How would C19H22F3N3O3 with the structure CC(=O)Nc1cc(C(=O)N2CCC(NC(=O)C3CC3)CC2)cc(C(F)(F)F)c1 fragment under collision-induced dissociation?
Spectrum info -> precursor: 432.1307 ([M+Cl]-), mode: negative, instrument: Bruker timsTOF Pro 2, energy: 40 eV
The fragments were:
ms2 = [(354.142, 100), (396.153, 88), (269.091, 10), (334.138, 5), (267.073, 5), (203.043, 4), (352.129, 4), (394.140, 3), (287.119, 3), (267.080, 3), (334.129, 2), (138.090, 2), (108.046, 2)]
CCS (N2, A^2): 267.9
